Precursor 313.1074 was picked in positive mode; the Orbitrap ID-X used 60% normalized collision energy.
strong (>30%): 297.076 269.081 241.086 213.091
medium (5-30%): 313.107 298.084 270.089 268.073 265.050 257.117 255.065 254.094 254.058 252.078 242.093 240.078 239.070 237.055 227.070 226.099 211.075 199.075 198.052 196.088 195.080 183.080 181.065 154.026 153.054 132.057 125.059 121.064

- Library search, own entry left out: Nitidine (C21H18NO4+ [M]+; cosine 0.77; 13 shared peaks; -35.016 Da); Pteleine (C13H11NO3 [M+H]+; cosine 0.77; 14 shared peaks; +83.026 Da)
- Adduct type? [M+H]+
- MolecularFormula: C18H16O5
- Assign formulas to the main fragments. 297.076 C17H13O5+; 269.081 C16H13O4+; 241.086 C15H13O3+
- What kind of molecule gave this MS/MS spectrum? Phenylpropanoids and polyketides > Isoflavonoids
- Natural-product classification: Shikimates and Phenylpropanoids / Isoflavonoids
- Compound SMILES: O(C)c1ccc(-c2coc3cc(OC)c(OC)cc3c2=O)cc1
- What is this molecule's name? 4',6,7-Trimethoxyisoflavone
- Organisms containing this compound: Myroxylon peruiferum
